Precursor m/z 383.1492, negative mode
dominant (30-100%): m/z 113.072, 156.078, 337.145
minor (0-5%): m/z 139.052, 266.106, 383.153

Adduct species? [M+HCOO]-
Candidate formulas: C16H23ClN4O2 (+0.1 ppm), C9H19F5N6O2 (+6.0 ppm), C16H22N2O6 (+9.5 ppm); 54 CHNOPSFCl formulas within 10 ppm
Neutral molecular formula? C16H23ClN4O2
Give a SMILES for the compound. CN(C)C(CNC(=O)N1CCNC(=O)CC1)c1ccc(Cl)cc1
MS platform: Bruker timsTOF Pro 2
Energy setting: 20/40/60 eV combined
CCS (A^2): 189.1
